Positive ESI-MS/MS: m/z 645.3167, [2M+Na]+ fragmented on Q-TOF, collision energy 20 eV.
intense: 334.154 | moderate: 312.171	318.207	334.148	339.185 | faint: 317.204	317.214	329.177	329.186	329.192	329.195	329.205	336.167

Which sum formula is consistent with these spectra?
C18H21N3O2
